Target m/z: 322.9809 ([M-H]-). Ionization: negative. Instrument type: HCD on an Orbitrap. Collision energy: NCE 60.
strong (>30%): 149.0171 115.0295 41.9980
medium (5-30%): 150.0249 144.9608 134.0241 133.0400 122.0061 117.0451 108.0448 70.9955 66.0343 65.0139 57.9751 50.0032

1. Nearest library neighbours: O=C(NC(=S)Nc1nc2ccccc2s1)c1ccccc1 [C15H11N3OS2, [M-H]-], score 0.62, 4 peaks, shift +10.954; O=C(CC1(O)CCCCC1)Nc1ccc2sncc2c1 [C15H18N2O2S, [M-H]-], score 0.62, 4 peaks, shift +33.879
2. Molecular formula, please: C14H10Cl2N2OS
3. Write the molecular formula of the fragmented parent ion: C14H9Cl2N2OS-
4. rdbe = 10
5. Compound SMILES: Cc1sc(NC(=O)c2ccc(Cl)cc2Cl)c(C#N)c1C
